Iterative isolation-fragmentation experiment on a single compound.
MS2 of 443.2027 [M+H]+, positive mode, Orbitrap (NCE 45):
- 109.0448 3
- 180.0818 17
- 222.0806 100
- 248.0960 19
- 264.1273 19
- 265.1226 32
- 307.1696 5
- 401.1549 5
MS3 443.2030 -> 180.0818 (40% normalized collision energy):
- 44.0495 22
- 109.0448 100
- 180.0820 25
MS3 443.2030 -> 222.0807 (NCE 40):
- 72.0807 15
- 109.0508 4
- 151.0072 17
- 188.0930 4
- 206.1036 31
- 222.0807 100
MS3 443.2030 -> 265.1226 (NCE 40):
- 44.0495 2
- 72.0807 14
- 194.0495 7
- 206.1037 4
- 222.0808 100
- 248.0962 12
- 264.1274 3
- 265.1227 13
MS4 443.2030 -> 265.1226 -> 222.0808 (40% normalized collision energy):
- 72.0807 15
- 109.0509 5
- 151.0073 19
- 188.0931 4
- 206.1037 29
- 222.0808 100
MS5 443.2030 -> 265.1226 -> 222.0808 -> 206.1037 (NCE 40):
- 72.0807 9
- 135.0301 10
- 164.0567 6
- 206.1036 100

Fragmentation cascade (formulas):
C22H28FN6OS+ -(C12H17N5S)-> C10H11FNO+
C22H28FN6OS+ -(C13H16FNO)-> C9H12N5S+
C22H28FN6OS+ -(C11H11FO)-> C11H17N6S+ -(C2H5N)-> C9H12N5S+
1. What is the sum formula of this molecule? C22H27FN6OS
2. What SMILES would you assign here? CC(C)Sc1nc(N2CCCC2)c2cnn(CCNC(=O)Cc3ccc(F)cc3)c2n1
